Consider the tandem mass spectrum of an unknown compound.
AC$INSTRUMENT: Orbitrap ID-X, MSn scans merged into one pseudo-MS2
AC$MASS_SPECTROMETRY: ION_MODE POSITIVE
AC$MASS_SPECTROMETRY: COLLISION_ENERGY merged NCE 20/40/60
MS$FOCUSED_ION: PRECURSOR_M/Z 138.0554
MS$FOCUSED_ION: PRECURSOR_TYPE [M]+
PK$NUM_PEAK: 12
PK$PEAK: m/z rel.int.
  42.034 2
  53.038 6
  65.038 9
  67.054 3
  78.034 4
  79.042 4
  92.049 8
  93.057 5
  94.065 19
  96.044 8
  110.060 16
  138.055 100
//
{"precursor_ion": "C7H8NO2+", "fragments": "110.060 C6H8NO+; 96.044 C5H6NO+; 94.065 C6H8N+; 93.057 C6H7N+; 92.049 C6H6N+; 79.042 C5H5N+; 78.034 C5H4N+", "neutral_losses": "CO (carbon monoxide) to 110.060; CO2 (carbon dioxide) to 94.065; CH2O2 (formic acid (or H2O + CO)) to 92.049", "formula": "C7H8NO2+", "class": "Pyridinecarboxylic acids and derivatives", "np_class": "Alkaloids; Nicotinic acid alkaloids", "groups": "carboxylic acid, pyridine", "smiles": "OC(=O)c1ccc[n+](C)c1", "name": "Trigonelline", "reported_from": "Coffea arabica, Schumanniophyton magnificum, Pisum sativum, Trigonella foenum-graecum and 33 more"}
